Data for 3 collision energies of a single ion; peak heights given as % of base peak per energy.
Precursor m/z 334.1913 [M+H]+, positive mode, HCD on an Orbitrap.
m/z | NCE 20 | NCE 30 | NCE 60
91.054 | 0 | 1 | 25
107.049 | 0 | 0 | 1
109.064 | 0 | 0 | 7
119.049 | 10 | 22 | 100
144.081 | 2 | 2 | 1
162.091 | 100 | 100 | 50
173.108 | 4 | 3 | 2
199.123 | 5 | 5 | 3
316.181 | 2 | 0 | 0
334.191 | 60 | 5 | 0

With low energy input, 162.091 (C10H12NO+) is the prominent product ion; with high energy input, 119.049 (C8H7O+) is.
Question: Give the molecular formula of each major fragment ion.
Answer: 162.091 C10H12NO+, 119.049 C8H7O+, 91.054 C7H7+
Question: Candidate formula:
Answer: C21H23N3O
Question: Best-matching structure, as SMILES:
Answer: C(=O)(NCCn1nc(C)c(-c2ccccc2)c1C)c1ccccc1C
